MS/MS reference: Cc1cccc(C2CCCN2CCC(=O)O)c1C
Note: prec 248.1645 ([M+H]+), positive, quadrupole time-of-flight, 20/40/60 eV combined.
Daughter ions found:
# +++ 30-100%
129.070 [C10H9+], 159.117 [C12H15+], 248.165 [C15H22NO2+]
# ++ 5-30%
91.055 [C7H7+], 105.070 [C8H9+], 115.055 [C9H7+], 116.062 [C9H8+], 117.070 [C9H9+], 119.086 [C9H11+], 128.063 [C10H8+], 131.086 [C10H11+], 142.080 [C11H10+], 143.086 [C11H11+], 144.094 [C11H12+], 188.144 [C13H18N+]
# + 0-5%
127.055 [C10H7+]
